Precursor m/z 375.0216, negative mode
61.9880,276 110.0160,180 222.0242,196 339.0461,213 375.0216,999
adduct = [M-H]-
candidate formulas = C14H16O8S2 (+0.6 ppm), C11H12ClF3N2O7 (+1.0 ppm), C17H11Cl2FN4O (-1.4 ppm); 103 CHNOPSFCl formulas within 5 ppm
formula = C17H11Cl2FN4O
fragments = 339.0461 C17H9ClFN4O-, 222.0242 C10H6ClFN3-, 110.0160 C4HFN3-
neutral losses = ClH (hydrogen chloride) to 339.0461
smiles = O=C(Nc1ccccc1Cl)c1ccc(Nc2nc(Cl)ncc2F)cc1
instrument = Orbitrap ID-X
collision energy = NCE 20/45/60 merged
